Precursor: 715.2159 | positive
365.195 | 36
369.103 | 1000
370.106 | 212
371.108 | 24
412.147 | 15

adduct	[2M+Na]+
formula	C18H16F2N2O3
rdbe	11
instrument	Bruker timsTOF Pro 2
collision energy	60 eV
ccs	256.6
